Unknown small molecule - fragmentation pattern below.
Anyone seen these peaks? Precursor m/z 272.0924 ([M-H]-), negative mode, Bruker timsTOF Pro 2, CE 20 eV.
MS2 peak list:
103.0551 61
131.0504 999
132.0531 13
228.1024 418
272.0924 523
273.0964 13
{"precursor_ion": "C15H14NO4-", "formula": "C15H15NO4", "rdbe": "9", "smiles": "Cc1c(C(=O)N2CCC(C(=O)O)C2)oc2ccccc12"}
